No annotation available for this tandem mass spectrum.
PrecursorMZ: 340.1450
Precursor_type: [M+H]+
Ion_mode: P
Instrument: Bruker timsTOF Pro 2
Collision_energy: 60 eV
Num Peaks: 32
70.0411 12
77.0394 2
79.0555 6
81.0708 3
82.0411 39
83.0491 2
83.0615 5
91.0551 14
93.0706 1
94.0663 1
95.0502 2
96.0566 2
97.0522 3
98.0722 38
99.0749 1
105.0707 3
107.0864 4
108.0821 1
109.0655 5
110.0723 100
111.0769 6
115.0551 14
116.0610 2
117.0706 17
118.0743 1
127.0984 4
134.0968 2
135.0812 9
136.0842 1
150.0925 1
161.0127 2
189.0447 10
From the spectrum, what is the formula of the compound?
C14H21N5O3S
Candidate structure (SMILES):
CCn1cnnc1CNS(=O)(=O)N1CCCC1c1ccc(C)o1
